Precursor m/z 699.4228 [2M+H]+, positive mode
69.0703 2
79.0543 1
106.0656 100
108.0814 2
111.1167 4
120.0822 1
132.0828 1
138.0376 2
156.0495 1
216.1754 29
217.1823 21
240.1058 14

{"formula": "C20H31NO2S", "fragments": "240.1058 C12H18NO2S+, 216.1754 C15H22N+, 111.1167 C8H15+, 106.0656 C7H8N+", "groups": "aniline nitrogen, benzene ring, long alkyl chain", "smiles": "O=S(Cc1cccc(NC2CCCCCCC2)c1)C1CCOCC1", "instrument": "Bruker timsTOF Pro 2", "collision_energy": "60 eV", "ccs": "270.2"}
